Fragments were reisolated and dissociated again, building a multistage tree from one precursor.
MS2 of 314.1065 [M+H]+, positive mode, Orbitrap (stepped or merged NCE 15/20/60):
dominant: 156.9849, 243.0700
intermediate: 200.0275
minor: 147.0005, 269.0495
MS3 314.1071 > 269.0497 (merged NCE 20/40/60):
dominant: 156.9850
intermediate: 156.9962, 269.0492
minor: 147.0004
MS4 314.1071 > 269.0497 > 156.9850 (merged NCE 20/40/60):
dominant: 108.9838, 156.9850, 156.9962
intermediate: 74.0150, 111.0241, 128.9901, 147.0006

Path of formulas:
C14H18ClFN3O2+ -(C2H7N)-> C12H11ClFN2O2+ -(C5H8N2O)-> C7H3ClFO+
Formula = C14H17ClFN3O2
Name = 4-(5-chloro-2-fluorobenzoyl)-N-ethylpiperazine-1-carboxamide
Smiles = CCNC(=O)N1CCN(C(=O)c2cc(Cl)ccc2F)CC1
